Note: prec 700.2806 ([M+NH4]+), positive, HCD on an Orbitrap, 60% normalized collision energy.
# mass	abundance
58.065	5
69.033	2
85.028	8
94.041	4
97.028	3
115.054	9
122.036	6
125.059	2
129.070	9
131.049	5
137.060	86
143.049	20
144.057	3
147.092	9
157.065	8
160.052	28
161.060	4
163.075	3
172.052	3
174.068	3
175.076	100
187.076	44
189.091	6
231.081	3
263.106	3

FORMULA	C32H42O16
FRAGMENTS	187.076 C12H11O2+, 175.076 C11H11O2+, 160.052 C10H8O2+, 157.065 C11H9O+, 143.049 C10H7O+, 137.060 C8H9O2+, 129.070 C10H9+, 115.054 C9H7+
RDBE	12
CLASS	Lignans, neolignans and related compounds > Lignan glycosides
NP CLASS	Shikimates and Phenylpropanoids; Lignans; Furofuranoid lignans
GROUPS	alcohol, methoxy, glycoside, benzene ring
SMILES	COc1cc(C2OCC3C(c4ccc(OC5OC(CO)C(O)C(O)C5O)c(OC)c4)OCC23)ccc1OC1OC(CO)C(O)C(O)C1O
NAME	Pinoresinol diglucoside
REPORTED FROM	Eucommia ulmoides, Sedum sarmentosum, Eleutherococcus senticosus
